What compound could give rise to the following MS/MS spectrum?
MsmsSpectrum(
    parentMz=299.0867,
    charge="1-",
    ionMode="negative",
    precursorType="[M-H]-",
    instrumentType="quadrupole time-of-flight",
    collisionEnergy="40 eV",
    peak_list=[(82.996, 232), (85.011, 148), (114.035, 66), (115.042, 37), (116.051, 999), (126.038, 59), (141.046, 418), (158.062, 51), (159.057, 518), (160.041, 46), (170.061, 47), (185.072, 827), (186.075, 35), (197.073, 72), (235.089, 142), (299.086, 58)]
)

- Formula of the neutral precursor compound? C16H16N2O2S
- Inferred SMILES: O=C(NC(CCO)c1cccs1)c1cccc2cc[nH]c12
